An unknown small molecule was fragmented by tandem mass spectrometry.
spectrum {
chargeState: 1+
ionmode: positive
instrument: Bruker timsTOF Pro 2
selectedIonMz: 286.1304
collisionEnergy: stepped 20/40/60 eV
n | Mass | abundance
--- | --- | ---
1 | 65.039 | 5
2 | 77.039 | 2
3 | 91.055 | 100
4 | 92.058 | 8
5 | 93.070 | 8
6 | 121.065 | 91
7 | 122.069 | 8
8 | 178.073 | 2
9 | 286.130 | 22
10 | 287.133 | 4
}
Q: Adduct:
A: [M+H]+
Q: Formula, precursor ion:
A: C14H16N5O2+
Q: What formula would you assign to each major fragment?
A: 121.065 C8H9O+; 93.070 C7H9+; 91.055 C7H7+
Q: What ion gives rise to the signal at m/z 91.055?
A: C7H7+
Q: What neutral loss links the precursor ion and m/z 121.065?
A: C6H7N5O
Q: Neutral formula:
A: C14H15N5O2
Q: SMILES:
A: COc1ccccc1CN(C)c1nc(=O)c2cn[nH]c2[nH]1
